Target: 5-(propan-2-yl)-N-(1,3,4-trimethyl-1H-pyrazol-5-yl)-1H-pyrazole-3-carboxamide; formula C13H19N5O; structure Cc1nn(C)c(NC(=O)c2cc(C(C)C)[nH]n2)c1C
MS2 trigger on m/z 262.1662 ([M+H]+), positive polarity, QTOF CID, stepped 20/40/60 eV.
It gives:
strong (>30%): 126.103 137.072 262.167
medium (5-30%): 94.053 122.048 152.082
weak (<5%): 69.045 83.061 109.076 127.087
Ion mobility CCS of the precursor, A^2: 166.8
